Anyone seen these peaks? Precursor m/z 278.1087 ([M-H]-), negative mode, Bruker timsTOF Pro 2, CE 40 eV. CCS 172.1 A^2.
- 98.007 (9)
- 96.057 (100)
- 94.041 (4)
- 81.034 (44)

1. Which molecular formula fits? C12H17N5OS
2. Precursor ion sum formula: C12H16N5OS-
3. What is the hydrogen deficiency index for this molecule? 7
4. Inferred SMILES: CCC(NC(=O)Nc1ccnn1C)c1nc(C)cs1
5. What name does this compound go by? 1-[1-(4-methyl-1,3-thiazol-2-yl)propyl]-3-(1-methyl-1H-pyrazol-5-yl)urea
